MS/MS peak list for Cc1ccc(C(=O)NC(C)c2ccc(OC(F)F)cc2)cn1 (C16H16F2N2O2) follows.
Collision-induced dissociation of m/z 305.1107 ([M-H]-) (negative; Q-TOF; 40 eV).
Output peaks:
75.0236;5(C6H3-) 92.0513;100 93.0330;3(C6H5O-) 119.0498;11(C8H7O-) 119.0531;3 143.0311;79(C7H5F2O-)
161.0739;5 197.0266;11 197.0318;13 239.0814;30(C14H11N2O2-) 239.0855;8 290.0880;2(C15H12F2N2O2-)
305.1084;3(C16H15F2N2O2-)
